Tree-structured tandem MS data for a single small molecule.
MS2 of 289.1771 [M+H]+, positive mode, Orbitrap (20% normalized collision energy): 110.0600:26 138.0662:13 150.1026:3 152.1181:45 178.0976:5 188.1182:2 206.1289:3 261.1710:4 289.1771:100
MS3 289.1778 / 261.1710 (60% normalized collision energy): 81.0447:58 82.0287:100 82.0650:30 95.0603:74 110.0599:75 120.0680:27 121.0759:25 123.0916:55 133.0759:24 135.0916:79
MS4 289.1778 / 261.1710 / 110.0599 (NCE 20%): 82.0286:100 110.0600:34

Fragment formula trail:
C14H21N6O+, minus N2 gives C14H21N4O+, minus C8H13N3 gives C6H8NO+
Which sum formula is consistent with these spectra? C14H20N6O
Translate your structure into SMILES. CCn1cc(CC(=O)N2CCCC(c3ncc[nH]3)C2)nn1
